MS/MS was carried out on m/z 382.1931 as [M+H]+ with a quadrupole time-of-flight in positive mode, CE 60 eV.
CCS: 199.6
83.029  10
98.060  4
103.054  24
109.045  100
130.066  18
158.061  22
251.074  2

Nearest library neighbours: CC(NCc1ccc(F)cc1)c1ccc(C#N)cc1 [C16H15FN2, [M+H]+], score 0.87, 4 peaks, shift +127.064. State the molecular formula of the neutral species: C22H24FN3O2. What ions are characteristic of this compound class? 109.045 = fluorobenzyl. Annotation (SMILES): Cc1ccc2cc(C(=O)NCC3CN(Cc4ccc(F)cc4)CCO3)[nH]c2c1.
